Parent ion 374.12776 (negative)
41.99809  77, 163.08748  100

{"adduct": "[M+Cl]-", "candidate_formulas": "C19H21N3O3 (+0.2 ppm), C17H23F2N3S (+0.8 ppm), C12H21N9OS (-1.8 ppm), C15H25F3NO2P (+2.5 ppm), C14H30ClN3S2 (+4.1 ppm); 22 CHNOPSFCl formulas within 5 ppm", "formula": "C19H21N3O3", "diagnostic_ions": "41.99809 = cyanate", "smiles": "O=C(NCCNC(=O)c1ccccc1)NC1c2ccccc2CC1O", "instrument": "Orbitrap ID-X", "collision_energy": "60% (normalized)"}
